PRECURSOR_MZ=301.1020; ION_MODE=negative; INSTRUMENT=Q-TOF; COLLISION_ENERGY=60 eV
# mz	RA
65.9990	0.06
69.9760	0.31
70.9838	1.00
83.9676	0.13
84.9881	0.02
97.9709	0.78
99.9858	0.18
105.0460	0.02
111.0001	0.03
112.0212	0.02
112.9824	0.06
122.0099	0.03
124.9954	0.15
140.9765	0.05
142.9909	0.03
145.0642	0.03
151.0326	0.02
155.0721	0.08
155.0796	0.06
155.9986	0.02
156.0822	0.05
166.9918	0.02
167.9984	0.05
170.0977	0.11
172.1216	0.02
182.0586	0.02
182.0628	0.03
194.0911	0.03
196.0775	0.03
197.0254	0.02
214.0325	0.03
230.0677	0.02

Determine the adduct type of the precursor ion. [M-H]-. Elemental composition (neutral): C16H18N2O2S. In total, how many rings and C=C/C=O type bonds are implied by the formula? 9. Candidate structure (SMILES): Cc1cccc(C2CCCN2C(=O)c2csc(=O)[nH]2)c1C. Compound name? 4-[2-(2,3-dimethylphenyl)pyrrolidine-1-carbonyl]-2,3-dihydro-1,3-thiazol-2-one.
